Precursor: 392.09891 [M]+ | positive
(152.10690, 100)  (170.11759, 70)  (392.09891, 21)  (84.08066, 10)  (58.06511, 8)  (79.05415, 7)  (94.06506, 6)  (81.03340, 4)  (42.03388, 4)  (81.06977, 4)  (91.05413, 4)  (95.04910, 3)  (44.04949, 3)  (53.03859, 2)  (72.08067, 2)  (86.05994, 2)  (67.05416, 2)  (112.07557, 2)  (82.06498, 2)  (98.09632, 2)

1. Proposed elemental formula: C19H22NO4S2+
2. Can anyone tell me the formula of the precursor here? C19H22NO4S2+
3. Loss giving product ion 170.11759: C10H6O2S2
4. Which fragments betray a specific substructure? 84.08066 = tetrahydropyridinium (piperidine type)
5. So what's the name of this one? Tiotropium
6. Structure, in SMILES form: C[N+]1(C)C2CC(OC(=O)C(O)(c3cccs3)c3cccs3)CC1C1OC12
7. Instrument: Orbitrap ID-X, MSn scans merged into one pseudo-MS2
8. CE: NCE 20/40/45/60 merged
